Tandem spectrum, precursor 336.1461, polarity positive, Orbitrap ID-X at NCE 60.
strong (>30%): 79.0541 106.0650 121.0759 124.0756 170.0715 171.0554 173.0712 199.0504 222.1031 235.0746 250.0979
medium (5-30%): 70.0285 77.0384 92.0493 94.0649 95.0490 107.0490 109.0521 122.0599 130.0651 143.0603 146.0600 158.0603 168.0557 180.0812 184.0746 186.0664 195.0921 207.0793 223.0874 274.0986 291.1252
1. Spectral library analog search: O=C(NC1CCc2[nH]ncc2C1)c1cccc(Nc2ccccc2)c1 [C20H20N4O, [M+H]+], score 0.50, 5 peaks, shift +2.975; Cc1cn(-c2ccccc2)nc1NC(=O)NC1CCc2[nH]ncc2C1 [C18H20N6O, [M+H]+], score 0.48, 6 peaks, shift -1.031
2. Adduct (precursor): [M+H]+
3. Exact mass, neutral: 335.1382
4. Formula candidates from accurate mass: C12H23Cl2N7 (-1.1 ppm), C18H17N5O2 (+1.8 ppm), C13H18ClN9 (+4.3 ppm), C9H24Cl2FN7O (-4.5 ppm); 26 CHNOPSFCl formulas within 5 ppm
5. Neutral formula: C18H17N5O2
6. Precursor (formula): C18H18N5O2+
7. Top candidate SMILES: c1cnc(Nc2cccc(C(N)=O)c2)nc1Nc1cc(O)ccc1C
8. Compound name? Lck inhibitor 2
